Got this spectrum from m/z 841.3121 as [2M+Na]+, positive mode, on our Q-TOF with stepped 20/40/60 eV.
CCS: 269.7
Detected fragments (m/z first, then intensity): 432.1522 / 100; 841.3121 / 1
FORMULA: C20H22F3N3O3
RDBE: 10
